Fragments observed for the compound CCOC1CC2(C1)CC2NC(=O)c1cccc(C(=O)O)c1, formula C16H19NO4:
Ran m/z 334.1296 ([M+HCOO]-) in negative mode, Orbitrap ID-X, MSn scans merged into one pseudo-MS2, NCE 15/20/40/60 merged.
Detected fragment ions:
tall, 30-100%: 288.1240 [C16H18NO4-], 120.0455 [C7H6NO-]
medium, 5-30%: 244.1342 [C15H18NO2-], 83.0501 [C5H7O-], 41.9983 [CNO-], 146.0610 [C9H8NO-], 161.0481 [C9H7NO2-], 216.1029 [C13H14NO2-]
